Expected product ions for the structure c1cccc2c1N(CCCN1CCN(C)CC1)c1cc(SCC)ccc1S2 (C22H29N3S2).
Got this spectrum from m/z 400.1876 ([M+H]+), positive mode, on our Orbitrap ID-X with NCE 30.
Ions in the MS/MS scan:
strong (>30%): 141.1382 113.1069
medium (5-30%): 400.1876 70.0648
weak (<5%): 239.0760 272.0558
